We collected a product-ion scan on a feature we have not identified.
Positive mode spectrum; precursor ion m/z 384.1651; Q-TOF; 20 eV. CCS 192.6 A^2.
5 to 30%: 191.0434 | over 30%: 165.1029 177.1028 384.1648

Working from [M+H]+: M = 384.1651 - 1.0073 = 383.1578 Da.
Mass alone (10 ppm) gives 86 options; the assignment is C17H20F3N5O2, error +2.4 ppm, RDBE 9.
Subformula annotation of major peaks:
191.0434 C7H6F3N2O+, loss of C10H15N3O
177.1028 C10H13N2O+, loss of C7H8F3N3O
Candidate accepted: O=C(NCc1cccnc1N1CCOCC1)c1cnn(CCC(F)(F)F)c1, C17H20F3N5O2.
